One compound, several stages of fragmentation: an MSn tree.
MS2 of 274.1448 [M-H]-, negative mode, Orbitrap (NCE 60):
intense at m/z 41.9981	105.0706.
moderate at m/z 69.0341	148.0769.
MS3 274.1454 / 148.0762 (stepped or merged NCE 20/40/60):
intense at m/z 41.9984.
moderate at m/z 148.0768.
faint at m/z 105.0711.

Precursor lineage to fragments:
C16H20NO3-, minus C7H10O2 gives C9H10NO-
Provide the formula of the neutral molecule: C16H21NO3. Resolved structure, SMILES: Cc1cccc(C(=O)N2CCC(CC(=O)O)CC2)c1C.
